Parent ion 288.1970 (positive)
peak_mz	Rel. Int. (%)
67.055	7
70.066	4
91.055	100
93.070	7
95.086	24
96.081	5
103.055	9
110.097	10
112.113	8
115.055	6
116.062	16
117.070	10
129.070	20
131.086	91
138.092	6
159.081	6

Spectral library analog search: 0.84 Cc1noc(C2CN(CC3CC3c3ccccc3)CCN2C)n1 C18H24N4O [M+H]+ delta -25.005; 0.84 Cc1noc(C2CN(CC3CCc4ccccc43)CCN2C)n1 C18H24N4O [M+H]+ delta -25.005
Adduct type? [M+H]+
So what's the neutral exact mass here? 287.1885
Candidate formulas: C15H26FNO3 (+0.2 ppm), C18H25NO2 (+4.2 ppm), C8H23F2N7O2 (+5.6 ppm), C15H29NO2S (-7.6 ppm), C13H23F2N5 (-8.5 ppm); 9 CHNOPSFCl formulas within 10 ppm
Elemental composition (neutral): C18H25NO2
Fragment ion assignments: 131.086 C10H11+; 129.070 C10H9+; 116.062 C9H8+; 95.086 C7H11+; 91.055 C7H7+
Any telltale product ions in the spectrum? 91.055 = benzyl/tropylium
Which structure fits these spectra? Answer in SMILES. O=C(N1CCCC(CO)CC1)C1(Cc2ccccc2)CC1
MS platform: Bruker timsTOF Pro 2
Which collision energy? 40 eV
